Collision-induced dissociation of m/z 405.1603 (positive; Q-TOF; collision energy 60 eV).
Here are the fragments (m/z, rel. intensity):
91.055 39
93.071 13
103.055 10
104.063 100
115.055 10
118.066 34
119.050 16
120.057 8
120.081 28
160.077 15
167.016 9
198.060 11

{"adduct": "[M+H]+", "formula": "C19H24N4O4S", "precursor_ion": "C19H25N4O4S+", "fragments": "120.081 C8H10N+, 119.050 C8H7O+, 118.066 C8H8N+, 104.063 C8H8+, 91.055 C7H7+", "diagnostic_ions": "91.055 = benzyl/tropylium", "smiles": "CNS(=O)(=O)Cc1ccc(CNC(=O)CNC(=O)NCc2ccccc2)cc1"}
